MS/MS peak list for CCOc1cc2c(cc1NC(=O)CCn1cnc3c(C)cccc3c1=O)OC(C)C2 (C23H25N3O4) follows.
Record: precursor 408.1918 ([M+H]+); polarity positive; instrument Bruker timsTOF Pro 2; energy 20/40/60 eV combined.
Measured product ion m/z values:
149.062 16
161.071 79 C9H9N2O+
164.071 18 C9H10NO2+
165.079 12 C9H11NO2+
176.071 11 C10H10NO2+
177.088 8
189.079 13 C11H11NO2+
192.066 13 C10H10NO3+
202.087 16 C12H12NO2+
215.082 100 C12H11N2O2+
248.129 17 C14H18NO3+
408.193 60 C23H26N3O4+
